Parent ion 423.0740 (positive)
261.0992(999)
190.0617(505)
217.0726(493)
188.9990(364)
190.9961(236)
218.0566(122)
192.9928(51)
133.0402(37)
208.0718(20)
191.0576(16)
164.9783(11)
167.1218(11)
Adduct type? [M+H]+. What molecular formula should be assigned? C17H16Cl2N6O3. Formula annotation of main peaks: 261.0992 C12H13N4O3+; 190.0617 C9H8N3O2+; 188.9990 C7H7Cl2N2+. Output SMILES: Cn1c(=O)c2ccc(C(=O)NCCNc3ncc(Cl)cc3Cl)nc2n(C)c1=O. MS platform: Bruker timsTOF Pro 2. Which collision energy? 40 eV. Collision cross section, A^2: 202.0.
